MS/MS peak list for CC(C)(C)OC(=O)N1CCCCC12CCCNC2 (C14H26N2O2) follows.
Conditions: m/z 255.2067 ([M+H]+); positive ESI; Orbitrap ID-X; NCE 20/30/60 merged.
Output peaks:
S, > 30 %: [138.1275 155.1541 199.1441]
M, 5–30 %: [96.0804 110.0962 255.2069]
W, ≤ 5 %: [67.0539 70.0648 72.0804 79.0539 93.0696]
